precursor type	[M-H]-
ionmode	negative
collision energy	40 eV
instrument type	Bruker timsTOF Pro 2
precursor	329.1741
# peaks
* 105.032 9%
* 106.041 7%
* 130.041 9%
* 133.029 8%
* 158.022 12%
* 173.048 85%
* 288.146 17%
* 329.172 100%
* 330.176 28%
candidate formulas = C16H22N6O2 (+2.9 ppm), C16H30N2OS2 (+4.3 ppm), C13H26ClF3N4 (+4.7 ppm); 36 CHNOPSFCl formulas within 10 ppm
formula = C16H22N6O2
groups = amide; tertiary amine; piperidine; morpholine; pyrazole
smiles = CN1CCC2OCCN(C(=O)c3c[nH]nc3-c3cnn(C)c3)C2C1
